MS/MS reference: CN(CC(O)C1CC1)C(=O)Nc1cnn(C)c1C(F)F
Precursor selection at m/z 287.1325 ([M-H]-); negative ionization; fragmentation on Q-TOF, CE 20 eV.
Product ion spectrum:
[
120.0567 <171>
122.0351 <656> = C5H4N3O-
126.0481 <304>
134.0363 <54> = C6H4N3O-
146.0533 <254> = C5H6F2N3-
172.0316 <113>
177.0745 <115>
247.1198 <805> = C12H15N4O2-
287.1317 <1000> = C12H17F2N4O2-
]
